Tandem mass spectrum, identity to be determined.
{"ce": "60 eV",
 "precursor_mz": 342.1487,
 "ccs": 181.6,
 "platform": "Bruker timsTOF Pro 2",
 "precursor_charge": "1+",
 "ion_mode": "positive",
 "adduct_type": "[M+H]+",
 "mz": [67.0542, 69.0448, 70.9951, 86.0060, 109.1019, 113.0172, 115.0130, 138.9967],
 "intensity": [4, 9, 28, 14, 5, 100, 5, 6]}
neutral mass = 341.1409
precursor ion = C15H24N3O4S+
fragments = 138.9967 C5H3N2OS+, 113.0172 C4H5N2S+, 109.1019 C8H13+, 86.0060 C3H4NS+, 69.0448 C3H5N2+, 67.0542 C5H7+
formula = C15H23N3O4S
rdbe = 6
groups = carboxylic acid; methoxy; urea; thiazole
smiles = COCc1csc(NC(=O)NC(C)C2CC(C(=O)O)C2(C)C)n1
